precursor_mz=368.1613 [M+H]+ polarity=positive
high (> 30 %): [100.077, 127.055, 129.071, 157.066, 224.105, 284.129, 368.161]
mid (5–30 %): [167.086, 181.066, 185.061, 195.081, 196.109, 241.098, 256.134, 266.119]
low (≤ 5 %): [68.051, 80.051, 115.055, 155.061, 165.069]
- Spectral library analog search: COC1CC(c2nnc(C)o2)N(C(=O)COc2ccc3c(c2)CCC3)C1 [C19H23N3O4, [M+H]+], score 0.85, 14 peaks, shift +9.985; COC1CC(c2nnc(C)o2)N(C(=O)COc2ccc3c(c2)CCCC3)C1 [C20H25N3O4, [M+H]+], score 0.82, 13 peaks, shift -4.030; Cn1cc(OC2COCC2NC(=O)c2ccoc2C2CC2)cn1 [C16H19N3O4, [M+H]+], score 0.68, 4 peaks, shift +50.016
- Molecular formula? C20H21N3O4
- Main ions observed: 157.066 C11H9O+; 129.071 C10H9+; 127.055 C10H7+
- Which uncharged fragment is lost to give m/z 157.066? C9H13N3O3
- Top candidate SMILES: C1(OC)CC(c2nnc(C)o2)N(C(=O)COc2ccc3ccccc3c2)C1
- MS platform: Bruker timsTOF Pro 2
- Collision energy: 20/40/60 eV combined
- CCS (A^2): 180.0
